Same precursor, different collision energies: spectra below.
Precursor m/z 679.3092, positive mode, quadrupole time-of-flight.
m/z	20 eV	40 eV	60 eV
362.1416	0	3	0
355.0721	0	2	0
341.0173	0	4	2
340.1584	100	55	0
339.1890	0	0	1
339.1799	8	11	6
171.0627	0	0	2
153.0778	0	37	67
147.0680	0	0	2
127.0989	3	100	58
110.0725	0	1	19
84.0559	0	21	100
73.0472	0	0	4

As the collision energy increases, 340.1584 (C15H20F2N5O2+) gives way to 84.0559 (C3H6N3+) as the dominant ion.
Anyone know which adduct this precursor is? [2M+H]+. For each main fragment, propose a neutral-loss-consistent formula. 340.1584 C15H20F2N5O2+, 127.0989 C5H11N4+, 84.0559 C3H6N3+. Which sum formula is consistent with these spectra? C15H19F2N5O2. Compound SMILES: CC(NC(=O)NCc1cccc(OCC(F)F)c1)c1nncn1C. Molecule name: 1-{[3-(2,2-difluoroethoxy)phenyl]methyl}-3-[1-(4-methyl-4H-1,2,4-triazol-3-yl)ethyl]urea.
